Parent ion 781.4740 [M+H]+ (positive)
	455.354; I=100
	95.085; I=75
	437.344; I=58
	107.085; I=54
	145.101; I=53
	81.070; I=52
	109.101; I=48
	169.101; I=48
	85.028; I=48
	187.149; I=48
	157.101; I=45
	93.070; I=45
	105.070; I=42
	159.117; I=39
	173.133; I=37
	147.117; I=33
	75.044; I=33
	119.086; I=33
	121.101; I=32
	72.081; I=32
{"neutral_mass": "780.4660", "formula": "C42H68O13", "class": "Lipids and lipid-like molecules > Prenol lipids > Terpene glycosides", "smiles": "CC1OC(OC2CCC3(C)C(CCC4(C)C3C=CC35OCC6(CCC(C)(C)CC63)C(O)CC45C)C2(C)CO)C(O)C(OC2OC(CO)C(O)C(O)C2O)C1O", "instrument": "Orbitrap ID-X", "collision_energy": "NCE 15/20/60 merged"}
